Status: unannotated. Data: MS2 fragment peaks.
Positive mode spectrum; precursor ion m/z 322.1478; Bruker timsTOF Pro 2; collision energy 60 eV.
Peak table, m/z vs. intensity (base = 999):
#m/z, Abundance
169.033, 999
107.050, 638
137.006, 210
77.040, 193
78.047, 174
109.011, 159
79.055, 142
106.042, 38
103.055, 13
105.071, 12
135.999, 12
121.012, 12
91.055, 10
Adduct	[M+H]+
Neutral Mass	321.1399
Precursor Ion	C17H24NO3S+
Fragments	169.033 C8H9O2S+, 137.006 C7H5OS+, 109.011 C6H5S+, 107.050 C7H7O+, 106.042 C7H6O+, 79.055 C6H7+, 78.047 C6H6+, 77.040 C6H5+
Diagnostic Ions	77.040 = phenyl
Formula	C17H23NO3S
Smiles	c1cccc(S(C)(=O)=O)c1CC(=O)N(CC1CC1)C1CCC1
